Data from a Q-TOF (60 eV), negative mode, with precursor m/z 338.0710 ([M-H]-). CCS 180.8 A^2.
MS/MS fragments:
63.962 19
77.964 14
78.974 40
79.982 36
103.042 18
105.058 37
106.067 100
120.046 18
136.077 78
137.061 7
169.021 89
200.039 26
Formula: C15H17NO6S
Q: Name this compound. 3-(methoxymethyl)-5-{[(2-methylfuran-3-yl)methyl]sulfamoyl}benzoic acid
Tentative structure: O=C(O)c1cc(COC)cc(S(=O)(=O)NCc2ccoc2C)c1
